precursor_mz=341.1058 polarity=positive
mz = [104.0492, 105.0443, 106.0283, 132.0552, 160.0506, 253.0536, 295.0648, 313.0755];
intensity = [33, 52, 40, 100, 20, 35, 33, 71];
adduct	[M+H]+
neutral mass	340.0994
formula	C17H16N4O2S
rdbe	12
smiles	CCOC(=O)CSc1nnc(-c2cccnc2)n1-c1ccccc1
instrument	Orbitrap ID-X
collision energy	NCE 45%
